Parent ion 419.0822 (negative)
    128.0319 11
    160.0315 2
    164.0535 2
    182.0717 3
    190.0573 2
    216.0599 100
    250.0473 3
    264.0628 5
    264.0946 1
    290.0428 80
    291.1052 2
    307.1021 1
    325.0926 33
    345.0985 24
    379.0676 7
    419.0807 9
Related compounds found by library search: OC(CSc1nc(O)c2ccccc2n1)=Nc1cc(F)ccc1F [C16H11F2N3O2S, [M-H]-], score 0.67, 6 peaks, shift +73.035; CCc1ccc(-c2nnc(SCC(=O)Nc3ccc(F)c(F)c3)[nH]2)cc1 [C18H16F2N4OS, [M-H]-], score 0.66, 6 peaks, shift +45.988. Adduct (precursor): [M-H]-. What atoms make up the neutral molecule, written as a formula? C19H18F2N4OS2. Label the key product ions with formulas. 379.0676 C19H15N4OS2-, 290.0428 C13H12N3OS2-, 216.0599 C11H10N3S-, 128.0319 C6H4F2N-. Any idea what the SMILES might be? Nc1nc(SCC(=O)Nc2c(F)cccc2F)nc2sc3c(c12)CCCCC3. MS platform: Bruker timsTOF Pro 2. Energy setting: stepped 20/40/60 eV. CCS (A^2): 197.9.
